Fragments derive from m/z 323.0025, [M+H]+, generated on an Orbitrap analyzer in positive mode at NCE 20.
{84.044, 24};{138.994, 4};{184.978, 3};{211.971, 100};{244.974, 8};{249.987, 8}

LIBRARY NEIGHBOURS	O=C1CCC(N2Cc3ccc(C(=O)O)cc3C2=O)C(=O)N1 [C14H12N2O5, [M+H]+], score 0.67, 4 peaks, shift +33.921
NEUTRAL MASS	321.9953
FORMULA	C13H11BrN2O3
FRAGMENTS	249.987 C11H9BrNO+, 211.971 C8H7BrNO+, 84.044 C4H6NO+
SMILES	O=C1CCC(N2Cc3c(Br)cccc3C2=O)C(=O)N1
